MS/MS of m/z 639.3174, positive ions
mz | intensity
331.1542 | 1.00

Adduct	[2M+Na]+
Formula	C18H20N4O
Instrument	Bruker timsTOF Pro 2
Collision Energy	20 eV
Ccs	251.0
